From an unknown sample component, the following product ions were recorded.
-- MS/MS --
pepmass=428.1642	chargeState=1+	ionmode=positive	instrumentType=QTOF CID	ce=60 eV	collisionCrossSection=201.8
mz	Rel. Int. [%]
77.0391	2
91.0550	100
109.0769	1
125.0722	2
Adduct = [M+H]+
Formula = C22H25N3O4S
Smiles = CCOC(=O)C(NS(=O)(=O)c1ccccc1)c1c(C)nn(Cc2ccccc2)c1C
